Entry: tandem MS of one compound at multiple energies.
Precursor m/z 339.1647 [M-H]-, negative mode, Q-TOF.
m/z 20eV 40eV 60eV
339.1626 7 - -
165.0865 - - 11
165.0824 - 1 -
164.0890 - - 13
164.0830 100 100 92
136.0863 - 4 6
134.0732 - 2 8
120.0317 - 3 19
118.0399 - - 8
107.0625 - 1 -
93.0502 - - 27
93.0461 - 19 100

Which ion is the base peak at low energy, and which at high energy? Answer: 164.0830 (C8H10N3O-) and 93.0461 (C5H5N2-), respectively.
Fragments: 164.0890 C7H12F2NO-; 164.0830 C8H10N3O-; 120.0317 C6H4N2O-; 93.0502 C4H7F2-; 93.0461 C5H5N2-
Formula: C16H22F2N4O2
Smiles: CN(C)C(=O)c1ccnc(NC(=O)NCCC2CCC(F)(F)C2)c1
